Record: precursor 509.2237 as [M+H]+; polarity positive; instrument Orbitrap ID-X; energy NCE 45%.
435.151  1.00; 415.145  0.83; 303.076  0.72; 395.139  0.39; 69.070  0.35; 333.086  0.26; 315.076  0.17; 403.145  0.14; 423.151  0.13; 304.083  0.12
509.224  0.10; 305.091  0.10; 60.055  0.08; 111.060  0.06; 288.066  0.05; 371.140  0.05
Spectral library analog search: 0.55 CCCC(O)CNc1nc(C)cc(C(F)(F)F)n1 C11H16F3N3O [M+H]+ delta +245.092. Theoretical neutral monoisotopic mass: 508.2165. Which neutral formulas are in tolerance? C24H31ClF2N6O2 (-0.2 ppm), C19H28F4N8O4 (-1.1 ppm), C15H35F2N8O5PS (+1.5 ppm); 160 CHNOPSFCl formulas within 5 ppm. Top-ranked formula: C24H31ClF2N6O2. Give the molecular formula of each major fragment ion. 435.151 C20H22ClF2N6O+, 395.139 C20H20ClN6O+, 303.076 C13H12ClN6O+. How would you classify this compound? Organoheterocyclic compounds / Benzimidazoles. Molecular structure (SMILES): CC1CN(c2ncc(Cl)c(Nc3ccc4c(c3)n(CCC(C)(C)O)c(=O)n4C)n2)CC(C)C1(F)F.
